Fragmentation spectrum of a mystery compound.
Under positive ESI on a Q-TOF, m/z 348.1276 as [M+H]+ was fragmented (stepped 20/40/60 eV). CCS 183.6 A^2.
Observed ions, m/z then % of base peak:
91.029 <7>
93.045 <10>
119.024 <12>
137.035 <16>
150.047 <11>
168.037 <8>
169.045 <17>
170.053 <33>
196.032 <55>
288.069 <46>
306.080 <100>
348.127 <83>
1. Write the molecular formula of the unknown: C16H15F2N5O2
2. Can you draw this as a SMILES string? CC(C)Oc1ncccc1NC(=O)c1ccc2nnc(C(F)F)n2c1
